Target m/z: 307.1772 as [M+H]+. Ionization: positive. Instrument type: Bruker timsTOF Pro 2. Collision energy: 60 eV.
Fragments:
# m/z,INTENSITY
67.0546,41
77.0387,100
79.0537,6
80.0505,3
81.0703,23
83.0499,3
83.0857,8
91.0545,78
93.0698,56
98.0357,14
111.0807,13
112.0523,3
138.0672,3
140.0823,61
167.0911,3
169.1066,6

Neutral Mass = 306.1692
Precursor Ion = C15H23N4O3+
Formula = C15H22N4O3
Rdbe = 7
Smiles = CC1(C(=O)N2CCCC(c3nc(=O)[nH][nH]3)C2)CC2CCC1O2
Name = 5-(1-{2-methyl-7-oxabicyclo[2.2.1]heptane-2-carbonyl}piperidin-3-yl)-2,3-dihydro-1H-1,2,4-triazol-3-one
